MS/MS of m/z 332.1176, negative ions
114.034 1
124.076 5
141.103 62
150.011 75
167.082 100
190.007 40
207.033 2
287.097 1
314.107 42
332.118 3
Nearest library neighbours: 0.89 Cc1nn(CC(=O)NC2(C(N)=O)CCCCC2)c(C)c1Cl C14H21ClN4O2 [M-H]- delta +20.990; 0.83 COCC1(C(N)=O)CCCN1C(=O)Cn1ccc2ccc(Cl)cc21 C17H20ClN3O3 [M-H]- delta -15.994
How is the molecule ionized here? [M-H]-
Formulas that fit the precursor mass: C17H20ClN3O2 (+1.4 ppm), C18H23NOS2 (+8.3 ppm), C20H16FN3O (-8.6 ppm); 57 CHNOPSFCl formulas within 10 ppm
Provide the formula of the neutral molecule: C17H20ClN3O2
Give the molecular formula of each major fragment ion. 314.107 C17H17ClN3O-; 190.007 C10H5ClNO-; 167.082 C8H11N2O2-; 150.011 C8H5ClN-; 141.103 C7H13N2O-; 124.076 C7H10NO-
Deduced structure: NC(=O)C1(NC(=O)Cn2ccc3ccc(Cl)cc32)CCCCC1
Instrument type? Bruker timsTOF Pro 2
Collision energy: 40 eV
Collision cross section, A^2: 178.5
